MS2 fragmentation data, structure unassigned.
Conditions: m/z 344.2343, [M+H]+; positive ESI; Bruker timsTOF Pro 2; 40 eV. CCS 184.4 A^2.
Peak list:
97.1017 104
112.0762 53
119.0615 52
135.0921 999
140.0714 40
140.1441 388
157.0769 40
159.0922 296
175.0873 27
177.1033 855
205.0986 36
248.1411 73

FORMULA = C20H29N3O2
SMILES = CC1CCC(N(C)CC(=O)N2c3ccccc3NC(=O)CC2C)CC1
